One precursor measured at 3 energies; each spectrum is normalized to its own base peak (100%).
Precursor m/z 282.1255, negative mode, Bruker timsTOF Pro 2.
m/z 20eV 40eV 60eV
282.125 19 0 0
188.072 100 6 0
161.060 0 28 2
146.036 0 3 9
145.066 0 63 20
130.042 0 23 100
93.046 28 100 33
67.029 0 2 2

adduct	[M-H]-
fragments	188.072 C11H10NO2-; 161.060 C10H9O2-; 145.066 C10H9O-; 93.046 C5H5N2-
formula	C16H17N3O2
smiles	CCc1ccc2occ(C(=O)NC(C)c3cc[nH]n3)c2c1
